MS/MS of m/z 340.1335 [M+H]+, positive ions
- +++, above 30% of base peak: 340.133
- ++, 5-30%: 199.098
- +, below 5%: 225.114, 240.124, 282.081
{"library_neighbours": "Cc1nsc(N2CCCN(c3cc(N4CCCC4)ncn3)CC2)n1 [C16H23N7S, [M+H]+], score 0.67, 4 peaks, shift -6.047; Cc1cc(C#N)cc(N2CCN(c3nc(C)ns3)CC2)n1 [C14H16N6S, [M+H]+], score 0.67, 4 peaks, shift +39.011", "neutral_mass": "339.1266", "formula": "C16H17N7S", "rdbe": "12", "smiles": "Cc1nsc(N2CCN(c3ccc(-c4cccnc4)nn3)CC2)n1", "instrument": "Orbitrap ID-X", "collision_energy": "20% (normalized)"}
